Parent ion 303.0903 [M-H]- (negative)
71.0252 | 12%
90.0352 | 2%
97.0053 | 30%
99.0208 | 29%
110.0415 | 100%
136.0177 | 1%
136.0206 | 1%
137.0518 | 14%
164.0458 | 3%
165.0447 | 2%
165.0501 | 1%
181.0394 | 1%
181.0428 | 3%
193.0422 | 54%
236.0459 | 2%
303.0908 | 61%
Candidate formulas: C14H13FN4O3 (+1.3 ppm), C10H18F2O8 (+2.0 ppm), C11H14F2N4O4 (-2.4 ppm), C9H17ClN8S (-3.2 ppm), C8H18ClFN4O5 (+8.6 ppm); 53 CHNOPSFCl formulas within 10 ppm
What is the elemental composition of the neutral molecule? C14H13FN4O3
Which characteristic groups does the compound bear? amide, benzene ring, aryl fluoride
Record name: N-[(3-cyclopropyl-1,2,4-oxadiazol-5-yl)methyl]-N'-(3-fluorophenyl)ethanediamide
Structure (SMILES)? O=C(NCc1nc(C2CC2)no1)C(=O)Nc1cccc(F)c1
Instrument: Bruker timsTOF Pro 2
Energy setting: 20 eV
Collision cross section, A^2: 177.3
